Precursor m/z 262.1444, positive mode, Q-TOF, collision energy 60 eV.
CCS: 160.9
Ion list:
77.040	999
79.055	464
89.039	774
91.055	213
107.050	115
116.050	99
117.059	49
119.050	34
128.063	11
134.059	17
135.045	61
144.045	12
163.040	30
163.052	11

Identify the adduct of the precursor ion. [M+H]+
Candidate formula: C15H19NO3
Compound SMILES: CCN(CC1CC1)C(=O)c1cccc(CC(=O)O)c1
